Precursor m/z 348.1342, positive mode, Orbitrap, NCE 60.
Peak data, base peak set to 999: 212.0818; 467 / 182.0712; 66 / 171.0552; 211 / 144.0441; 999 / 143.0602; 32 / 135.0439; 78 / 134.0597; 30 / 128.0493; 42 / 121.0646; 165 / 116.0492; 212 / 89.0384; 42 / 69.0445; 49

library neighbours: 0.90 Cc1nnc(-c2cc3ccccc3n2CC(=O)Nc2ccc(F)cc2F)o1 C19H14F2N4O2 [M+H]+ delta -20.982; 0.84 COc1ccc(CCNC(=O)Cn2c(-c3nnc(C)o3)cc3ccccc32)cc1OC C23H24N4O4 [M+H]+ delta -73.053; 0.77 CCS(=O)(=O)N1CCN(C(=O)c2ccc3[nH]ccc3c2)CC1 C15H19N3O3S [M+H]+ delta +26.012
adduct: [M+H]+
neutral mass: 347.1270
candidate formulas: C20H17N3O3 (-0.2 ppm), C12H18F5N3O3 (+0.3 ppm), C12H27ClFN3OS2 (+0.3 ppm), C17H21ClF3NO (+1.6 ppm), C15H18ClN7O (+2.3 ppm); 38 CHNOPSFCl formulas within 5 ppm
formula: C20H17N3O3
precursor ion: C20H18N3O3+
fragments: 212.0818 C12H10N3O+, 121.0646 C8H9O+, 116.0492 C8H6N+
diagnostic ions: 135.0439 = methylenedioxybenzyl or methoxybenzoyl
groups: ketone, methoxy, benzene ring, indole
smiles: O(C)c1ccc(C(=O)Cn2c(-c3nnc(C)o3)cc3ccccc32)cc1
